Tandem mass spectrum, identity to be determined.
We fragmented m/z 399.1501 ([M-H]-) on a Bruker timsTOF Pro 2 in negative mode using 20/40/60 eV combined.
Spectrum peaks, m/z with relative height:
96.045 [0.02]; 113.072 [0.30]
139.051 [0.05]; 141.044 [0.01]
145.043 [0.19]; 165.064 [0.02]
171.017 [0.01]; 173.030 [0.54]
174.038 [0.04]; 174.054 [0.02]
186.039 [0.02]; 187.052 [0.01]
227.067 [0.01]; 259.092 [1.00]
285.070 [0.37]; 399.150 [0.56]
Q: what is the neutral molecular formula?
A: C20H24N4O3S
Q: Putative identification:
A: (2S)-1-{2-[2-(morpholin-4-yl)-4-phenyl-1,3-thiazol-5-yl]acetyl}pyrrolidine-2-carboxamide
Q: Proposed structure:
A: c1(-c2nc(N3CCOCC3)sc2CC(=O)N2CCCC2C(N)=O)ccccc1
